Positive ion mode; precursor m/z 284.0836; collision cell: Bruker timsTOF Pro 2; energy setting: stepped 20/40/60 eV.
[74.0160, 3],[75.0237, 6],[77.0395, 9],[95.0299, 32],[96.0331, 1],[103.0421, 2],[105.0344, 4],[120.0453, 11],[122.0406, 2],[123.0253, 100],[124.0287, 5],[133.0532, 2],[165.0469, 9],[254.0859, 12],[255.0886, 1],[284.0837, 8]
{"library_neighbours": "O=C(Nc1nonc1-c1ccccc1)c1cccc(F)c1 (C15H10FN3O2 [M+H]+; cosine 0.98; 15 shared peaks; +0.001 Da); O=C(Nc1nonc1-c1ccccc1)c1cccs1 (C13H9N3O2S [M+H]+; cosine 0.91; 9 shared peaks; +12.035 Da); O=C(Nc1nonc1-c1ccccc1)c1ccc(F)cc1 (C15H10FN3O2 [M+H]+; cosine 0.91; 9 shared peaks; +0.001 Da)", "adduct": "[M+H]+", "neutral_mass": "283.0757", "candidate_formulas": "C8H10FN9S (-0.2 ppm), C8H15F5NO2P (+0.9 ppm), C15H10FN3O2 (+2.2 ppm), C7H17N5O3S2 (-3.4 ppm), C10H13N5O3S (+8.5 ppm); 34 CHNOPSFCl formulas within 10 ppm", "formula": "C15H10FN3O2", "precursor_ion": "C15H11FN3O2+", "fragments": "123.0253 C7H4FO+, 95.0299 C6H4F+", "smiles": "c1ccccc1-c1nonc1NC(=O)c1ccccc1F"}
